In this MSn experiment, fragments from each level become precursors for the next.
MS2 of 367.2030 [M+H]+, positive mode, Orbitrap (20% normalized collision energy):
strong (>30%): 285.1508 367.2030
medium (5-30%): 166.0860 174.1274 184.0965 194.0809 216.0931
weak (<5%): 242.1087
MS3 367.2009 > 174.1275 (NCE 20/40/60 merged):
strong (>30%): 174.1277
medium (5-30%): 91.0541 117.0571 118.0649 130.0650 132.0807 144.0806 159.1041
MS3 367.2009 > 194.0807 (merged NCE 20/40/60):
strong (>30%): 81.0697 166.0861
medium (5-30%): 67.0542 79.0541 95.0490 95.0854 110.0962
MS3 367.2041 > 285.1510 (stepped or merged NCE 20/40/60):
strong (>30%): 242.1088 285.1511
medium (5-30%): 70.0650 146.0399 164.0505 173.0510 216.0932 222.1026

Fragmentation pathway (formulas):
C20H24FN6+ -(C4H6N2)-> C16H18FN4+
1. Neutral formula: C20H23FN6
2. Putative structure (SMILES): Cc1cnn(CCN2CCN(c3ncnc(-c4ccccc4)c3F)CC2)c1
3. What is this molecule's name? 5-fluoro-4-{4-[2-(4-methyl-1H-pyrazol-1-yl)ethyl]piperazin-1-yl}-6-phenylpyrimidine
